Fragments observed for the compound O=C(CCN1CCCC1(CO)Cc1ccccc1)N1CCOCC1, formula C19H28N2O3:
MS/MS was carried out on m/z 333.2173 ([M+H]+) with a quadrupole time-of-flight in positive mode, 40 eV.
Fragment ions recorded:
70.066: 47, 91.055: 168, 100.077: 48, 117.071: 30, 129.071: 78, 142.086: 37,
143.086: 72, 145.102: 30, 157.102: 32, 173.097: 86, 186.128: 256, 204.139: 999
Collision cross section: 182.9
